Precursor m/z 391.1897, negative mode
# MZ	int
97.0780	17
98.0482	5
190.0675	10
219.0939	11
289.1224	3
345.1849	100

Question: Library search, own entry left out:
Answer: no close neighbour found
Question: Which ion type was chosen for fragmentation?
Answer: [M+HCOO]-
Question: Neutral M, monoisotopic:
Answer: 346.1917
Question: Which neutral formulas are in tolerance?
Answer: C17H23FN6O (-0.7 ppm), C19H32ClFS (+5.1 ppm), C11H25F3N6O3 (-7.3 ppm), C21H27FO3 (-8.5 ppm); 38 CHNOPSFCl formulas within 10 ppm
Question: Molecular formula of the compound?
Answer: C17H23FN6O
Question: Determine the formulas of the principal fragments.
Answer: 345.1849 C17H22FN6O-, 219.0939 C12H12FN2O-, 190.0675 C11H9FNO-, 98.0482 C2H4N5-, 97.0780 C5H9N2-
Question: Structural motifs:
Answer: urea; benzene ring; aryl fluoride
Question: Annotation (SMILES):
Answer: CCCCn1nnnc1CNC(=O)NCC1(c2cccc(F)c2)CC1
Question: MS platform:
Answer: Bruker timsTOF Pro 2
Question: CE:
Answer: 20/40/60 eV combined
Question: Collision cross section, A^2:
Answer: 191.7
